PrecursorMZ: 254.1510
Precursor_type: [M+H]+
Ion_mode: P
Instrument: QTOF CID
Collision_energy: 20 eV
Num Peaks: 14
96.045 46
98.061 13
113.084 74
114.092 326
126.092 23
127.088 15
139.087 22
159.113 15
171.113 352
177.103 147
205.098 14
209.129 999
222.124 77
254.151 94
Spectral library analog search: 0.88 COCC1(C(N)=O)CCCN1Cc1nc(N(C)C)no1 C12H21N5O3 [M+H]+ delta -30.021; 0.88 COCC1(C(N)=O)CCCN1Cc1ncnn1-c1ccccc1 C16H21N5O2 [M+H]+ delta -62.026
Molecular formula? C12H19N3O3
Annotate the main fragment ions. 222.124 C11H16N3O2+, 209.129 C11H17N2O2+, 177.103 C10H13N2O+, 171.113 C8H15N2O2+, 114.092 C6H12NO+, 113.084 C6H11NO+, 96.045 C5H6NO+
Name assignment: 2-(methoxymethyl)-1-[(5-methyl-1,3-oxazol-2-yl)methyl]pyrrolidine-2-carboxamide
Structural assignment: COCC1(C(N)=O)CCCN1Cc1ncc(C)o1
